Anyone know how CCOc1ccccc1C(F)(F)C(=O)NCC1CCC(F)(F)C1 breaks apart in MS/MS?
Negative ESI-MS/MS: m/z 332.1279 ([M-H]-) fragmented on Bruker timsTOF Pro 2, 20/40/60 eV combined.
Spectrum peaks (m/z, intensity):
strong (>30%): 168.0268 [C8H4F2NO-]
medium (5-30%): 123.0251 [C7H4FO-] 127.0364 [C7H5F2-] 143.0312 [C7H5F2O-] 148.0209 [C8H3FNO-] 150.0357 [C8H5FNO-] 246.0740 [C14H10F2NO-] 266.0801 [C14H11F3NO-] 312.1222 [C16H17F3NO2-] 332.1279 [C16H18F4NO2-]
Collision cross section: 170.0
